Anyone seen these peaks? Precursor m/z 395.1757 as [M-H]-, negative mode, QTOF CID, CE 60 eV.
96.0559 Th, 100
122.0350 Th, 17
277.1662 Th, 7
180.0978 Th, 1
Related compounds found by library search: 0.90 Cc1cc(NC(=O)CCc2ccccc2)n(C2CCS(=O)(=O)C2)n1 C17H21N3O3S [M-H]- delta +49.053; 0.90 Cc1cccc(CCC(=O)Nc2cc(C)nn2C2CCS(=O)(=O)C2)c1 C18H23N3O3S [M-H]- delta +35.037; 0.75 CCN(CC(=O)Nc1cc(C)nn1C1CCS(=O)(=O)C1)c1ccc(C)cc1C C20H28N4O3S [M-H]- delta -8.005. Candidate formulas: C18H28N4O4S (-0.4 ppm), C16H33N2O5PS (-4.6 ppm), C23H25FN2O3 (-4.9 ppm), C14H21F5N8 (+5.2 ppm); 94 CHNOPSFCl formulas within 10 ppm. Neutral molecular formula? C18H28N4O4S. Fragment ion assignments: 277.1662 C14H21N4O2-, 122.0350 C5H4N3O-, 96.0559 C4H6N3-. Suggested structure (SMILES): C1CCC12COCCN(CC(=O)Nc1cc(C)nn1C1CCS(=O)(=O)C1)C2.
